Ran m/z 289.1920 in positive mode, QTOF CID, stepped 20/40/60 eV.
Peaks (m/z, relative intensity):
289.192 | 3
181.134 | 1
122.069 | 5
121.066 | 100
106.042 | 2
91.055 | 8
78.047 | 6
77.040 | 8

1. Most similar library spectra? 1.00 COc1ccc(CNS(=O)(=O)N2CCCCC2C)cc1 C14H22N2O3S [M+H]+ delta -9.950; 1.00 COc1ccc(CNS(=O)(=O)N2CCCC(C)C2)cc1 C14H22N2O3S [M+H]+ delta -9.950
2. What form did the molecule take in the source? [M+H]+
3. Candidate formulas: C15H29O3P (-2.5 ppm), C16H29ClO2 (-3.1 ppm), C17H24N2O2 (+3.3 ppm), C10H21FN8O (+8.6 ppm); 11 CHNOPSFCl formulas within 10 ppm
4. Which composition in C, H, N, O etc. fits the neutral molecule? C17H24N2O2
5. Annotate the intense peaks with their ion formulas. 121.066 C8H9O+, 91.055 C7H7+, 77.040 C6H5+
6. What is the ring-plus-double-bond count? 7
7. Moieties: methoxy; urea; benzene ring
8. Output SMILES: COc1ccc(CN(C)C(=O)NCC2CC=CCC2)cc1
